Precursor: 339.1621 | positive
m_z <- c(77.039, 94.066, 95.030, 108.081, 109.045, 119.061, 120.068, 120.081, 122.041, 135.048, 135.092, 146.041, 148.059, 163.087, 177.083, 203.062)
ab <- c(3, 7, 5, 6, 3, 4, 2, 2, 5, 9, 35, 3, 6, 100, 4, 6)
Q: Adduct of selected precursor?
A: [M+H]+
Q: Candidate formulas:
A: C19H19FN4O (+1.6 ppm), C15H24F2O6 (+2.2 ppm), C13H24ClFN4O3 (+8.1 ppm); 49 CHNOPSFCl formulas within 10 ppm
Q: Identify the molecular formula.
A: C19H19FN4O
Q: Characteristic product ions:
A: 109.045 = fluorobenzyl
Q: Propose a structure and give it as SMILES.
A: Cc1cn(-c2ccc(F)cc2)nc1C(=O)Nc1c(C)cc(C)nc1C
Q: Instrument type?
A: Bruker timsTOF Pro 2
Q: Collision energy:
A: 60 eV
Q: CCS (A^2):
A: 188.1
